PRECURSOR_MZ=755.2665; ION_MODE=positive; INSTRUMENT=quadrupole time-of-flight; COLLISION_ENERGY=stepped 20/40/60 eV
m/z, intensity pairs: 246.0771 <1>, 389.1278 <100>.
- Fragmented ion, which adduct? [2M+Na]+
- Empirical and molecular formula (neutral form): C21H19FN2O3
